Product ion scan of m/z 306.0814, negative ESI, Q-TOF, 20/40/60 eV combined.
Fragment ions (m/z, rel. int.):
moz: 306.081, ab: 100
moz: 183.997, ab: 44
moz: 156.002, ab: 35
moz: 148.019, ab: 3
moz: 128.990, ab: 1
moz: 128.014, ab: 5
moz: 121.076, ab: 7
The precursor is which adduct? [M-H]-
Product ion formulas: 183.997 C8H4ClFNO-; 156.002 C7H4ClFN-; 121.076 C7H9N2-
Based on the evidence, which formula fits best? C15H15ClFN3O
In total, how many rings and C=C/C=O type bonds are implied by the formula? 9
What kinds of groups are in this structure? amide, benzene ring, pyrazole, aryl fluoride, aryl chloride
Suggested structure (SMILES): Cn1nc(C(=O)NCc2ccc(F)c(Cl)c2)cc1C1CC1
